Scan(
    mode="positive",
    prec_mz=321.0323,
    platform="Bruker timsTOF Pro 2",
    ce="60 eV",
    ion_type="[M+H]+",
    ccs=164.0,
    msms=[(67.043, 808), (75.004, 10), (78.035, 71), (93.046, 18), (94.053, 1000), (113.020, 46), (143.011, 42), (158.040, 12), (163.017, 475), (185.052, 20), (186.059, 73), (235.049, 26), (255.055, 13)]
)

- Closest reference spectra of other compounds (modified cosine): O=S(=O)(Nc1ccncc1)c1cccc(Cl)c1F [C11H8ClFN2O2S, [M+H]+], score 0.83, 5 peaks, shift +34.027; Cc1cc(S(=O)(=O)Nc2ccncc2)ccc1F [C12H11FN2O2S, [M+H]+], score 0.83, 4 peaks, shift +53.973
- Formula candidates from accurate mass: C11H7F3N2O6 (-1.9 ppm), C12H8F4N2O2S (+2.4 ppm), C8H7F2N6O4P (+4.9 ppm), C9H19Cl2N2O2PS (-9.9 ppm); 98 CHNOPSFCl formulas within 10 ppm
- Formula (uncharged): C12H8F4N2O2S
- If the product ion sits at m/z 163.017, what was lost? C5H6N2O2S
- SMILES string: O=S(=O)(Nc1ccccn1)c1ccc(F)c(C(F)(F)F)c1
